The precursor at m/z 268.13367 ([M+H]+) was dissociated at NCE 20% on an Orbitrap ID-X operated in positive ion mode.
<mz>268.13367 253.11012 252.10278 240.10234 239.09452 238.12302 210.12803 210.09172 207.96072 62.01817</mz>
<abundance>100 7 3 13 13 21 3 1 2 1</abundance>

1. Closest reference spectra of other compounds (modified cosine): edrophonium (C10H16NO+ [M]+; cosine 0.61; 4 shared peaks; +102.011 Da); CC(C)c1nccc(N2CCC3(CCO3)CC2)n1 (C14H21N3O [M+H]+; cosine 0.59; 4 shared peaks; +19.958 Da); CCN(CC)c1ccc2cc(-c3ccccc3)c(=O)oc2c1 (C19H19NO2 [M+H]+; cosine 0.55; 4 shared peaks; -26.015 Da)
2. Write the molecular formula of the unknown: C17H17NO2
3. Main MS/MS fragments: 253.11012 C16H15NO2+; 240.10234 C15H14NO2+; 239.09452 C15H13NO2+; 238.12302 C16H16NO+
4. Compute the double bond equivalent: 10
5. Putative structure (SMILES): CCc1cccc2c1N(C)Cc1cc3c(cc1-2)OCO3
6. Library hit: HLY78
